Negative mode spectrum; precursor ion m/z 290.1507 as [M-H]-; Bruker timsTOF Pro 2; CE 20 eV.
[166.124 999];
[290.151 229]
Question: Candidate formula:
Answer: C15H21N3O3
Question: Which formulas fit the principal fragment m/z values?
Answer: 166.124 C10H16NO-
Question: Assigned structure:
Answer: O=C(O)Cn1ccc(NC(=O)C2CC2C2CCCCC2)n1
